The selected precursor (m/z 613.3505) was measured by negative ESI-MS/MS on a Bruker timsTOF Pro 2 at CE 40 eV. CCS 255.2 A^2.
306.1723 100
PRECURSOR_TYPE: [2M-H]-
Which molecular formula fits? C17H25NO4
Fragmentation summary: 306.1723 C17H24NO4-
